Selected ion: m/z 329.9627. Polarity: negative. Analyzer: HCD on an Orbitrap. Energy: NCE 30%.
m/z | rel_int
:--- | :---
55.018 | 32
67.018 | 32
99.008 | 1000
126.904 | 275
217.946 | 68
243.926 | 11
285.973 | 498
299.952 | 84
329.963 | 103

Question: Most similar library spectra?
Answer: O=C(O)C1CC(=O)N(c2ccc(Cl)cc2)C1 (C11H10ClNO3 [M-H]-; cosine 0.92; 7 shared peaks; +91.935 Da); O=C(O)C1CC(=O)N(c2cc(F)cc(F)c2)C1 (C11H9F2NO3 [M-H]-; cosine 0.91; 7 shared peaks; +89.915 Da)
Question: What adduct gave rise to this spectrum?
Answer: [M-H]-
Question: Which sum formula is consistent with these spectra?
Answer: C11H10INO3
Question: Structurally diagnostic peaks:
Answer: 126.904 = iodide
Question: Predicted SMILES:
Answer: O=C(O)C1CC(=O)N(c2ccc(I)cc2)C1
